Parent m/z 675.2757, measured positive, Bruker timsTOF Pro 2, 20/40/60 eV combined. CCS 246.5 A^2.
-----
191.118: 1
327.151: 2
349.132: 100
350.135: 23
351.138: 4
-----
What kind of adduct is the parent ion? [2M+Na]+. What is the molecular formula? C19H19FN2O2. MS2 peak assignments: 349.132 C19H19FN2NaO2+. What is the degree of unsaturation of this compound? 11. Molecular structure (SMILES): c12ccccc1N(C(=O)Cc1ccccc1F)C(C)CC(=O)N2C. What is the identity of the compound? 5-[2-(2-fluorophenyl)acetyl]-1,4-dimethyl-2,3,4,5-tetrahydro-1H-1,5-benzodiazepin-2-one.
